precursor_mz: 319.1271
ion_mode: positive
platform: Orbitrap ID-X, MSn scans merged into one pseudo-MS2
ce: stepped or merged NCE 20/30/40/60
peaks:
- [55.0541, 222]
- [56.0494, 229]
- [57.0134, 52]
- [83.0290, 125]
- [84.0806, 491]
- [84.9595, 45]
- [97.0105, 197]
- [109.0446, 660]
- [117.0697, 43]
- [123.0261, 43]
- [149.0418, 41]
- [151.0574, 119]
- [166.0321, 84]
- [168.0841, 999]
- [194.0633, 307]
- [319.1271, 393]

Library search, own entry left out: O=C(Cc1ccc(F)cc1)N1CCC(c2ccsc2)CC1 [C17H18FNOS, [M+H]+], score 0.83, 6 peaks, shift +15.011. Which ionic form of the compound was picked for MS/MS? [M+H]+. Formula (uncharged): C17H19FN2OS. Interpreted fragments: 194.0633 C10H12NOS+; 168.0841 C9H14NS+; 151.0574 C9H11S+; 109.0446 C7H6F+; 97.0105 C5H5S+; 84.0806 C5H10N+; 56.0494 C3H6N+; 55.0541 C4H7+. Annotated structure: C1CC(c2cccs2)CCN1C(=O)NCc1ccc(F)cc1.
